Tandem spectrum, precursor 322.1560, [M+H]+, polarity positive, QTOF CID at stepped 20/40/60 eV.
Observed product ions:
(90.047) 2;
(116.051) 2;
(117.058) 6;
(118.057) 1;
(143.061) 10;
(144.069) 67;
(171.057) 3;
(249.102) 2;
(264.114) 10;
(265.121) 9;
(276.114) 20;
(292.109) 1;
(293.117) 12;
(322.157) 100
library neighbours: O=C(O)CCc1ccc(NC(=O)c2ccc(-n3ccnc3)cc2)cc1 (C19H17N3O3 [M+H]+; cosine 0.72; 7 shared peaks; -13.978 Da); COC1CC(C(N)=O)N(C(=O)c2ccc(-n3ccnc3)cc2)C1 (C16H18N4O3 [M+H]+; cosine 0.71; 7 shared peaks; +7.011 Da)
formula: C19H19N3O2
fragments: 293.117 C17H15N3O2+, 276.114 C17H14N3O+, 144.069 C9H8N2+
smiles: CCOc1cc(C)ccc1NC(=O)c1cccc(-n2ccnc2)c1
